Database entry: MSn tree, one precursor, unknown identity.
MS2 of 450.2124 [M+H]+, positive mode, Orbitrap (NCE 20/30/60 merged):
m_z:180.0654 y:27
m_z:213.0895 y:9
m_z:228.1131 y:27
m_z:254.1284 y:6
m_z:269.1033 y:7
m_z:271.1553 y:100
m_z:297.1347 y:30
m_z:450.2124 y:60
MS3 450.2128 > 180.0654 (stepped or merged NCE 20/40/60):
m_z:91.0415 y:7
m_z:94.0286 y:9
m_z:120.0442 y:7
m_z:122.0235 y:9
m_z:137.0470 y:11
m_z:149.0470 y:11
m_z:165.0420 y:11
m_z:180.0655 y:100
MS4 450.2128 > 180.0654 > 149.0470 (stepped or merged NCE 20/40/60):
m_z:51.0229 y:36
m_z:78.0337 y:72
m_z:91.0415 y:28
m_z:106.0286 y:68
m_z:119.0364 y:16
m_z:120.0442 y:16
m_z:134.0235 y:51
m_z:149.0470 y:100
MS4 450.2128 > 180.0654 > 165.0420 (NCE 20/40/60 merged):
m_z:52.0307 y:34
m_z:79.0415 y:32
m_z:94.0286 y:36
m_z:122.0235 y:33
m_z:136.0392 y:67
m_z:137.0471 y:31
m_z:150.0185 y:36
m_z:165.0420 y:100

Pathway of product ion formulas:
C24H28N5O4+ -(C15H18N4O)-> C9H10NO3+ -(CH3O)-> C8H7NO2+
C24H28N5O4+ -(C15H18N4O)-> C9H10NO3+ -(CH3)-> C8H7NO3+
1. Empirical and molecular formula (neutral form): C24H27N5O4
2. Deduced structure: n1nc(-c2ccc(OC)cc2)ccc1N1CCN(C(=O)Nc2cc(OC)cc(OC)c2)CC1
